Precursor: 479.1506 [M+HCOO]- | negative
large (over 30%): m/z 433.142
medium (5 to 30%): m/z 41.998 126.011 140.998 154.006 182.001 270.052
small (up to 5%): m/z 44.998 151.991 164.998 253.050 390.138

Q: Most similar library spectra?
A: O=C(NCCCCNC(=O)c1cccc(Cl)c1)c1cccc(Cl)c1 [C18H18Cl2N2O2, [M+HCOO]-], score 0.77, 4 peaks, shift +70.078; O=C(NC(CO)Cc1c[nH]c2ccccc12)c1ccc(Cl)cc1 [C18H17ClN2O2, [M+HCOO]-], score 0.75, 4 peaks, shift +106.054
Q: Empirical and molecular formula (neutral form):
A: C21H24ClFN4O3
Q: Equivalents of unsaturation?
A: 11
Q: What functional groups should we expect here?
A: amide; tertiary amine; urea; benzene ring; piperazine; aryl fluoride; aryl chloride
Q: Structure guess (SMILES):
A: CC1CN(Cc2ccc(F)cc2)CCN1C(=O)COc1ccc(Cl)cc1NC(N)=O
Q: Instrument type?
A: Orbitrap ID-X, MSn scans merged into one pseudo-MS2
Q: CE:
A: merged NCE 15/20/40/60
